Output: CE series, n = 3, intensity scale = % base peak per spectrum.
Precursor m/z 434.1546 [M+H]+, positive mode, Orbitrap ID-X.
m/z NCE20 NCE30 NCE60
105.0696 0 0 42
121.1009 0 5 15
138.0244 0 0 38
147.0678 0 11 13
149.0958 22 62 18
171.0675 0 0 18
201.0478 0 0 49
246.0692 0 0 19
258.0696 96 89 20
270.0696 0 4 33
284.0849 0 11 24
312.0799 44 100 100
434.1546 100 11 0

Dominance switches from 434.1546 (C24H24N3O3S+) to 312.0799 (C16H14N3O2S+) across the collision energy range.
{"fragments": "312.0799 C16H14N3O2S+; 284.0849 C15H14N3OS+; 270.0696 C14H12N3OS+; 258.0696 C13H12N3OS+; 201.0478 C11H9N2S+; 149.0958 C10H13O+; 147.0678 C9H9NO+; 138.0244 C6H6N2S+", "formula": "C24H23N3O3S", "smiles": "Cc1ccc(C)c(OC(C)C(=O)Nc2ccc(-c3csc4nc(C)cc(=O)n34)cc2)c1"}
